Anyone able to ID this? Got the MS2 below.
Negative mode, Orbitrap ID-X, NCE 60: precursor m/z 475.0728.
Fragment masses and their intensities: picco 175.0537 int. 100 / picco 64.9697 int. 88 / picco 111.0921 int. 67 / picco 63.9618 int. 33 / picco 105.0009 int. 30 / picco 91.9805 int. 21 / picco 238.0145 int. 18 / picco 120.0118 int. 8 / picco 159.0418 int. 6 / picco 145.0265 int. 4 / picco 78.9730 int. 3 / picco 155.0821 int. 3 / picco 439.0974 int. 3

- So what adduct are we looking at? [M+Cl]-
- Chemical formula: C17H23F3N2O4S2
- Anyone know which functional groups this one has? sulfonamide; benzene ring; piperidine; trifluoromethyl
- Any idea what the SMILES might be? O=S(=O)(Cc1ccc(C(F)(F)F)cc1)NCC1CCN(S(=O)(=O)C2CC2)CC1
